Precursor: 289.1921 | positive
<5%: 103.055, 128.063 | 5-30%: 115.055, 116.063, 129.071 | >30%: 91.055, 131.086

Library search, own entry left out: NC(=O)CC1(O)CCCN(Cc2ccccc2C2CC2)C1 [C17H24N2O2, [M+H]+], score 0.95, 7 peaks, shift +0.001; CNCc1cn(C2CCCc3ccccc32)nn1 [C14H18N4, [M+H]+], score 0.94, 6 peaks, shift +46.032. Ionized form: [M+H]+. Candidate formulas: C16H29ClO2 (-2.7 ppm), C17H24N2O2 (+3.6 ppm), C7H22F2N8O2 (+5.0 ppm), C14H25F5 (-9.8 ppm); 12 CHNOPSFCl formulas within 10 ppm. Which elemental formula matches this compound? C17H24N2O2. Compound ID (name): 2-[3-hydroxy-1-(2-methyl-3-phenylprop-2-en-1-yl)piperidin-3-yl]acetamide. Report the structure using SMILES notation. CC(=Cc1ccccc1)CN1CCCC(O)(CC(N)=O)C1. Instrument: Bruker timsTOF Pro 2. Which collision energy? 40 eV. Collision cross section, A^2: 171.9.
